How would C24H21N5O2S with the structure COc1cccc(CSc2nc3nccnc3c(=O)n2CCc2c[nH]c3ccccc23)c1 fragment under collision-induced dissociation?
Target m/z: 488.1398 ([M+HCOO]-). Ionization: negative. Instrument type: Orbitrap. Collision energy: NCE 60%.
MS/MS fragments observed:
strong (>30%): 138.0136 153.0371
medium (5-30%): 44.9977
